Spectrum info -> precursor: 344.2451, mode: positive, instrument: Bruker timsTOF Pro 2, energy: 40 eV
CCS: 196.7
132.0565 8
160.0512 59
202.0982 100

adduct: [M+H]+
formula: C19H29N5O
smiles: CC(C)n1ncc2cc(C(=O)N3CCN(C(C)(C)C)CC3)c(C)nc21
